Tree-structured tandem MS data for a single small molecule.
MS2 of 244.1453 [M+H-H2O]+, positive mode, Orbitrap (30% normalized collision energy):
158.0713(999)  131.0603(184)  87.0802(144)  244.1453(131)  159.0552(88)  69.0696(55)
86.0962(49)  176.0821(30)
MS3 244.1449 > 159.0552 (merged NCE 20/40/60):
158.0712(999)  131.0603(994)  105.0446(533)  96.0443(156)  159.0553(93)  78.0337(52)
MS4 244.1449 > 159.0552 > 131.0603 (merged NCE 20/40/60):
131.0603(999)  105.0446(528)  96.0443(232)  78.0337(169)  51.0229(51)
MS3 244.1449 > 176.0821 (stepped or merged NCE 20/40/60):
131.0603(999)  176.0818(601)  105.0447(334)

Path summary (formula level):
C14H18N3O+ -(C5H11N)-> C9H7N2O+ -(CO)-> C8H7N2+
C14H18N3O+ -(C5H8)-> C9H10N3O+
What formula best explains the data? C14H19N3O2
Structure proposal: CC(O)C(C)(C)NC(=O)Cc1cn2ccccc2n1
